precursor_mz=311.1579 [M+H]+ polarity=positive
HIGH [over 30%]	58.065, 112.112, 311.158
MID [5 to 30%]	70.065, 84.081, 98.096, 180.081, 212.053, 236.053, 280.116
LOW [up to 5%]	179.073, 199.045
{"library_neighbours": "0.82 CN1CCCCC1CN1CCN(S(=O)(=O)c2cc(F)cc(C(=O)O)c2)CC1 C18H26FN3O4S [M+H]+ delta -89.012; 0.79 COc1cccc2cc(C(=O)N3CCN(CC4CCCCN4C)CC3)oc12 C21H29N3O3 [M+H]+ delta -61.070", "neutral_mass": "310.1504", "candidate_formulas": "C19H22N2S (+0.8 ppm), C11H18N8O3 (+1.4 ppm), C18H24ClFO (+2.1 ppm), C9H23N6O4P (-3.9 ppm), C16H20F2N2O2 (+4.3 ppm); 13 CHNOPSFCl formulas within 5 ppm", "formula": "C19H22N2S", "rdbe": "10", "smiles": "CN1CCCC(CN2c3ccccc3Sc3ccccc32)C1", "name": "Pecazine", "instrument": "Orbitrap ID-X", "collision_energy": "NCE 20/30/60 merged"}
